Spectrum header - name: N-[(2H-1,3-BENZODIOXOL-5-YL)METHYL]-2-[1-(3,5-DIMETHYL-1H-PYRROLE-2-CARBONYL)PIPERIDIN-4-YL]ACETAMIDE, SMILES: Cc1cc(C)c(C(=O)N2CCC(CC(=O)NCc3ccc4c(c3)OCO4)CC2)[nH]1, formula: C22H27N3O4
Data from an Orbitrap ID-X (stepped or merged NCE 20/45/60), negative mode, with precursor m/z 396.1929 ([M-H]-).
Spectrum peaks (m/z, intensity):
abundant (above 30% of base peak): 137.071 [C7H9N2O-] 275.140 [C15H19N2O3-] 396.192 [C22H26N3O4-] | less abundant (5-30%): 41.998 [CNO-] 94.065 [C6H8N-] 120.045 [C7H6NO-] 121.029 [C7H5O2-] 247.144 [C14H19N2O2-]
